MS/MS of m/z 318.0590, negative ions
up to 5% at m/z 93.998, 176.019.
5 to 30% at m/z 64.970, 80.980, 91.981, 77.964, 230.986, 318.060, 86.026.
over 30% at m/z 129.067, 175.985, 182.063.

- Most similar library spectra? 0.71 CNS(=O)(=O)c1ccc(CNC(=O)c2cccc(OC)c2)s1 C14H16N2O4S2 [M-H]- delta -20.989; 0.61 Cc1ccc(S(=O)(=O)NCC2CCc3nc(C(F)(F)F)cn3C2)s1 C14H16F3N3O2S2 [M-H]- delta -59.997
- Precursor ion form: [M-H]-
- Formula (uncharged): C11H17N3O4S2
- For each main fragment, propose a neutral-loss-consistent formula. 175.985 C5H6NO2S2-; 129.067 C5H9N2O2-; 93.998 CH4NO2S-; 91.981 CH2NO2S-; 86.026 C3H4NO2-; 80.980 C4HS-; 77.964 NO2S-; 64.970 HO2S-
- Hydrogen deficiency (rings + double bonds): 5
- Functional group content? sulfonamide, urea, morpholine, thiophene
- What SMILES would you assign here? CNS(=O)(=O)c1ccc(CNC(=O)N2CCOCC2)s1
- Instrument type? Bruker timsTOF Pro 2
- Collision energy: 40 eV
- CCS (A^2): 179.5
